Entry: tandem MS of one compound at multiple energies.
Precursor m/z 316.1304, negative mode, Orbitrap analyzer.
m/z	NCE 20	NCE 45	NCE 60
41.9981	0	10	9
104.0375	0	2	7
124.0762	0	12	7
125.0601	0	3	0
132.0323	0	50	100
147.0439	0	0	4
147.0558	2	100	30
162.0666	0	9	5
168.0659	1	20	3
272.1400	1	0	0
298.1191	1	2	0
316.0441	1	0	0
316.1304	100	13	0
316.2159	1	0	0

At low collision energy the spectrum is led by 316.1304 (C16H18N3O4-); at high energy, 132.0323 (C7H4N2O-) takes over.
1. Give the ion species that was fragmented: [M-H]-
2. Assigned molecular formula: C16H19N3O4
3. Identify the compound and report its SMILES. n1c(-c2ccco2)c(C(=O)NC2CCC(C(=O)O)CC2)cn1C
